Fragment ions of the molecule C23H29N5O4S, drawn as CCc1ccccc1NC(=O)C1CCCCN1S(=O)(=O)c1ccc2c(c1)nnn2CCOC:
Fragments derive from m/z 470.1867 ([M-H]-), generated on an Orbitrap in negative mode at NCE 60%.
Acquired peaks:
m/z = 63.962 ab = 22 id = O2S-; m/z = 105.022 ab = 7; m/z = 116.050 ab = 60 id = C8H6N-; m/z = 118.041 ab = 16 id = C6H4N3-; m/z = 120.082 ab = 7 id = C8H10N-; m/z = 131.062 ab = 6 id = C8H7N2-; m/z = 133.053 ab = 9 id = C8H7NO-; m/z = 144.057 ab = 91 id = C8H6N3-; m/z = 148.076 ab = 17 id = C9H10NO-; m/z = 152.989 ab = 6; m/z = 164.072 ab = 6; m/z = 188.046 ab = 5; m/z = 212.040 ab = 8; m/z = 240.045 ab = 100 id = C9H10N3O3S-; m/z = 255.056 ab = 14 id = C9H11N4O3S-
